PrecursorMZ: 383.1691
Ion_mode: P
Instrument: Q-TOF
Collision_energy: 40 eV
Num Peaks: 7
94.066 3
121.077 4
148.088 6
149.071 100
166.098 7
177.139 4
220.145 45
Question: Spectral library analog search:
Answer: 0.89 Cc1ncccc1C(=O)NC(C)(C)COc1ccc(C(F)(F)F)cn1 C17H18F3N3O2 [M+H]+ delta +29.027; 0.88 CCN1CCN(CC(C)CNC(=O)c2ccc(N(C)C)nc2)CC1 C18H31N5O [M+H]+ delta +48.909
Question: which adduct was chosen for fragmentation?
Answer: [M+H]+
Question: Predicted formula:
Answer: C18H21F3N4O2
Question: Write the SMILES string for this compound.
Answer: CN(C)c1ccc(C(=O)NC(C)(C)COc2ccc(C(F)(F)F)cn2)cn1
